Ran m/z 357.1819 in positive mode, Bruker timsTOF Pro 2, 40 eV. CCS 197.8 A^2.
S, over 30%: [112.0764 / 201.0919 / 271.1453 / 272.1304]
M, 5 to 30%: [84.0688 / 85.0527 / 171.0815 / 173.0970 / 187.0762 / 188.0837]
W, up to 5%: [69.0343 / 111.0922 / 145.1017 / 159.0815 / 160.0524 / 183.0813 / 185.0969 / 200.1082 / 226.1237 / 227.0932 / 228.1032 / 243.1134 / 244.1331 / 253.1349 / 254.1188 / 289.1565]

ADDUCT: [M+H]+
PRECURSOR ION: C20H25N2O4+
FRAGMENTS: 272.1304 C16H18NO3+, 201.0919 C13H13O2+, 112.0764 C6H10NO+
FORMULA: C20H24N2O4
GROUPS: amide; benzene ring; furan
SMILES: O=C(COc1ccc2oc3c(c2c1)CCCC3)NCCNC(=O)C1CC1
NAME: N-[2-(cyclopropylformamido)ethyl]-2-{8-oxatricyclo[7.4.0.0,2,7]trideca-1(9),2,4,6-tetraen-4-yloxy}acetamide
